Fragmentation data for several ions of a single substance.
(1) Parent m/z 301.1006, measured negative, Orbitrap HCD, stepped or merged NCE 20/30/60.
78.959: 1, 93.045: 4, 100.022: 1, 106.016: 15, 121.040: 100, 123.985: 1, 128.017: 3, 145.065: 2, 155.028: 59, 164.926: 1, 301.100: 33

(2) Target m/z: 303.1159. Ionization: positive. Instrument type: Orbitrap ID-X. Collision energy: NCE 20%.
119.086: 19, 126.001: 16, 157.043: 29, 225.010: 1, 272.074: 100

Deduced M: 302.1079 from 301.1006 as [M-H]-; 302.1086 from 303.1159 as [M+H]+.
FORMULA	C16H18N2O2S
FRAGMENTS	from the [M+H]+ precursor, 272.074 C15H14NO2S+; 157.043 C6H9N2OS+; 126.001 C5H4NOS+; 119.086 C9H11+
SMILES	CNC(=O)c1ccsc1NC(=O)Cc1ccc(C)cc1C
